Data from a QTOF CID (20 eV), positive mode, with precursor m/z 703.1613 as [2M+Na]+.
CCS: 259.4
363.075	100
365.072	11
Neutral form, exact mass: 340.0857
Give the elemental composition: C16H15F3N2OS
Which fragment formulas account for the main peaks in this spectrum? 363.075 C16H15F3N2NaOS+
